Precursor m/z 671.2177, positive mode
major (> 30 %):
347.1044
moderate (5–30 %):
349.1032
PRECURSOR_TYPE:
[2M+Na]+
If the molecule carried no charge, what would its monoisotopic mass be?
324.1144
What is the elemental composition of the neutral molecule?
C15H20N2O4S
Instrument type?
Bruker timsTOF Pro 2
Collision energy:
20/40/60 eV combined
Collision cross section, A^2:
261.3
